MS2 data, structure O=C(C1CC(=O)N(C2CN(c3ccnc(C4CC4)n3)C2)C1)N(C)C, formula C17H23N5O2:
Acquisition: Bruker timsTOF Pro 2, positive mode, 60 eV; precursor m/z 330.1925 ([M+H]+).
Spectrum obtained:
mz         Abund      Ion
--------------------------------
80.050     307        C5H6N+
81.045     241        C4H5N2+
107.061    166        C6H7N2+
119.061    999        C7H7N2+
133.063    237
148.088    798        C8H10N3+
158.072    168        C9H8N3+
174.103    189        C10H12N3+
CCS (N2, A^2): 182.9
